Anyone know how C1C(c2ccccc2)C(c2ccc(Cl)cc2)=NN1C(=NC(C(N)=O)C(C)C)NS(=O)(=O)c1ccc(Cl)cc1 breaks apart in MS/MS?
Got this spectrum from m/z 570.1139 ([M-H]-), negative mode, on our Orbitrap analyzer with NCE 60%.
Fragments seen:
* 68.0011 <363>
* 69.0090 <142>
* 96.0199 <90>
* 111.0003 <128> "C6H4Cl-"
* 126.0112 <257>
* 151.0064 <432> "C7H4ClN2-"
* 174.9620 <999>
* 189.9729 <138>
* 214.9681 <880> "C7H4ClN2O2S-"
* 250.0743 <224>
* 270.9813 <650>
* 314.0359 <155>
